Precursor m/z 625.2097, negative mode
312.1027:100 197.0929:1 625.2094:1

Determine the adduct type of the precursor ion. [2M-H]-. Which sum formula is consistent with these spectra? C13H19N3O4S. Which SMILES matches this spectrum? CCN(CC(=O)O)C1CC(NC(=O)c2cc(OC)ns2)C1. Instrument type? Bruker timsTOF Pro 2. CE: 20 eV. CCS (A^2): 254.2.
